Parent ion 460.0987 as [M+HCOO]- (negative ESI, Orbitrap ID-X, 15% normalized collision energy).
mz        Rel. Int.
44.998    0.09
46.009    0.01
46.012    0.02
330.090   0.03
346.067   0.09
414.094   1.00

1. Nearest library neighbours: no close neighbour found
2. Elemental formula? C22H22ClNO3S
3. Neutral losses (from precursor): CH2O2 (formic acid from the adduct) to 414.094
4. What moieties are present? amide, alcohol, benzene ring, furan, thiophene, aryl chloride
5. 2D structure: O=C(NCC(O)(c1ccsc1)c1ccco1)C1(c2ccc(Cl)cc2)CCCC1
